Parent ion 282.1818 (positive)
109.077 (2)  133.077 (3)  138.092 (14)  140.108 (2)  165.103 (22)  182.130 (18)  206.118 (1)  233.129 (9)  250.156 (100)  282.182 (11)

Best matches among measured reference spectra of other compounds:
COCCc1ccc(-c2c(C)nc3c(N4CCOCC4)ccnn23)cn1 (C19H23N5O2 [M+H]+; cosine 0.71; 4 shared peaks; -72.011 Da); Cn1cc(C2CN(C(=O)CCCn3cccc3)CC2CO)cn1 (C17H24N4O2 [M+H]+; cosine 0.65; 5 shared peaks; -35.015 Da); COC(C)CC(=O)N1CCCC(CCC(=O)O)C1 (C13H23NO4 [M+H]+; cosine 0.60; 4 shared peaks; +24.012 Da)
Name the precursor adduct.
[M+H]+
Assigned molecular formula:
C14H23N3O3
What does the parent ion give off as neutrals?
CH4O (methanol) to 250.156
What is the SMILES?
C(CN1CCC(c2noc(C3CC3)n2)CC1)(OC)OC
Which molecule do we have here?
4-(5-cyclopropyl-1,2,4-oxadiazol-3-yl)-1-(2,2-dimethoxyethyl)piperidine
MS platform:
Bruker timsTOF Pro 2
Collision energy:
20 eV
CCS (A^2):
168.0
